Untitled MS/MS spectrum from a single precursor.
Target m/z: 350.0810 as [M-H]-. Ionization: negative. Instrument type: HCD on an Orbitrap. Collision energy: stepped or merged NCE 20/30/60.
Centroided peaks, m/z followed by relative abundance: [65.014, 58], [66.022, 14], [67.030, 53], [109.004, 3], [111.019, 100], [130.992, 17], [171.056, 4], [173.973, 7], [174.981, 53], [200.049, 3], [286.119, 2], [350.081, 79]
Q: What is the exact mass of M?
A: 351.0889
Q: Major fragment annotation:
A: 174.981 C4H3N2O4S-; 173.973 C4H2N2O4S-; 130.992 C3H3N2O2S-; 111.019 C4H3N2O2-; 109.004 C4HN2O2-; 67.030 C3H3N2-; 66.022 C3H2N2-; 65.014 C3HN2-
Q: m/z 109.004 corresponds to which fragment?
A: C4HN2O2-
Q: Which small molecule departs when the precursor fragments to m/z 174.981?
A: C11H13NO
Q: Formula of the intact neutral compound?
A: C15H17N3O5S
Q: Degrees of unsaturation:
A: 9
Q: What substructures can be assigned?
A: carboxylic acid, methoxy, sulfonamide, benzene ring, pyrazole
Q: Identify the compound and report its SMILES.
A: COc1ccccc1CN(C1CC1)S(=O)(=O)c1[nH]ncc1C(=O)O
